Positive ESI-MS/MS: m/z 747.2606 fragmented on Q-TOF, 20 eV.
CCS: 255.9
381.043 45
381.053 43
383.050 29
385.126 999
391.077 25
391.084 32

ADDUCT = [2M+Na]+
NEUTRAL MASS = 362.1354
FORMULA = C18H17F3N4O
